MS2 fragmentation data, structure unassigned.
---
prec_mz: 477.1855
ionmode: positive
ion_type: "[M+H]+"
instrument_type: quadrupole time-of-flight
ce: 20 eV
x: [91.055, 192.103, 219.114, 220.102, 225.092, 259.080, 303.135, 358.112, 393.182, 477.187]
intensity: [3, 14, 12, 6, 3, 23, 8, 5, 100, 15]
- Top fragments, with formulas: 393.182 C23H25N2O4+; 358.112 C19H20NO4S+; 303.135 C16H19N2O4+; 259.080 C15H15O2S+; 219.114 C12H15N2O2+; 192.103 C11H14NO2+; 91.055 C7H7+
- m/z 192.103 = C11H14NO2+
- Indicative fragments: 91.055 = benzyl/tropylium
- Which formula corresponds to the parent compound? C27H28N2O4S
- Translate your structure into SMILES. COc1cc2c(cc1OC)C(c1cccs1)N(C(=O)C1CC(=O)N(Cc3ccccc3)C1)CC2
